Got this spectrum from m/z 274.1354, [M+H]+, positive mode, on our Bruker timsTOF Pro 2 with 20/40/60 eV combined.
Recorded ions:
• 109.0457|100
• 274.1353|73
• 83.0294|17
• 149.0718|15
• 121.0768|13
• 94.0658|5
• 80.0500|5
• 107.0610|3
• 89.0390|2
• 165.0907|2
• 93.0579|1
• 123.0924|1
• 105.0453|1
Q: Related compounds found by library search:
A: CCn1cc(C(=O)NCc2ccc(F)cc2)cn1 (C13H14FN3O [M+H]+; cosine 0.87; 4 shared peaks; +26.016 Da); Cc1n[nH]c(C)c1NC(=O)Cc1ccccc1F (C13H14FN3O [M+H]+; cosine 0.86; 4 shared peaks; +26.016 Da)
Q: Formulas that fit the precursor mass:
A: C15H16FN3O (+1.4 ppm), C14H21ClFNO (-5.3 ppm), C10H16F5N3 (+6.2 ppm), C10H19N5O2S (+8.0 ppm); 16 CHNOPSFCl formulas within 10 ppm
Q: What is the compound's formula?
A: C15H16FN3O
Q: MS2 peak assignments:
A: 149.0718 C8H9N2O+; 109.0457 C7H6F+; 80.0500 C5H6N+
Q: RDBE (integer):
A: 9
Q: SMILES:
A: Cn1cc(C2CC2C(=O)NCc2ccccc2F)cn1
